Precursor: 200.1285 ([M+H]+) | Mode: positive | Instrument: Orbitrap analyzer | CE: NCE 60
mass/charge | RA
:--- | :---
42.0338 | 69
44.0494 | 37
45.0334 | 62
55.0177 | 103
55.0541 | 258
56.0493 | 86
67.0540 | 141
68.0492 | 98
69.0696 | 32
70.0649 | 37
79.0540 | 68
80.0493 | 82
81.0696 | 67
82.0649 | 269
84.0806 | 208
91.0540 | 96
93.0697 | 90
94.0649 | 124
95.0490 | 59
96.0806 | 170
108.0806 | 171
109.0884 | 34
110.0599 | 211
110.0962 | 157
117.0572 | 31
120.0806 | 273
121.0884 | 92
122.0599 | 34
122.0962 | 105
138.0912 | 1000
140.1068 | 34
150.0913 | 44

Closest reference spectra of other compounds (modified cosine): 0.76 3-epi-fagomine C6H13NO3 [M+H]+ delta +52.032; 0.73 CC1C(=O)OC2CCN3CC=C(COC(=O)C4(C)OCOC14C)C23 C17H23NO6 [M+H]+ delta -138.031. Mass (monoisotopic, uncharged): 199.1208. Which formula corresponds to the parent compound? C10H17NO3. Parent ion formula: C10H18NO3+. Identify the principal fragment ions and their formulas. 138.0912 C8H12NO+; 120.0806 C8H10N+; 110.0599 C6H8NO+; 108.0806 C7H10N+; 96.0806 C6H10N+; 84.0806 C5H10N+; 82.0649 C5H8N+; 55.0541 C4H7+. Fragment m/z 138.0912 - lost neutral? C2H6O2. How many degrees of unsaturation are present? 3. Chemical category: Quinuclidones. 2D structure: COCC1(CO)C(=O)C2CCN1CC2.
